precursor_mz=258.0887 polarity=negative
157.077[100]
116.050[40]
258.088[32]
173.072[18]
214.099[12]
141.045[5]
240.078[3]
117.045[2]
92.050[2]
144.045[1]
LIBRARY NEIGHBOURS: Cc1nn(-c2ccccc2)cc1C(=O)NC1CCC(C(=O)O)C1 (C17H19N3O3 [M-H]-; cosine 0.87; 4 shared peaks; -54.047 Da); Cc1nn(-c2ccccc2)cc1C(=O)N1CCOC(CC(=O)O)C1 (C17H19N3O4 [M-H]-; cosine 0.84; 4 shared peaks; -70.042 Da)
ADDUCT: [M-H]-
CANDIDATE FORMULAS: C13H13N3O3 (+1.1 ppm), C8H14ClN7O (+4.4 ppm), C10H20ClF2NS (-5.1 ppm), C11H10FN7 (-8.5 ppm), C6H18FN5OS2 (+8.9 ppm); 21 CHNOPSFCl formulas within 10 ppm
FORMULA: C13H13N3O3
FRAGMENTS: 214.099 C12H12N3O-; 173.072 C10H9N2O-; 157.077 C10H9N2-
NEUTRAL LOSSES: CO2 (carbon dioxide) to 214.099
SMILES: c1cccc(-n2cc(C(=O)NCC(=O)O)c(C)n2)c1
NAME: 2-[(3-methyl-1-phenyl-1H-pyrazol-4-yl)formamido]acetic acid
INSTRUMENT: Bruker timsTOF Pro 2
COLLISION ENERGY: stepped 20/40/60 eV
CCS: 169.5
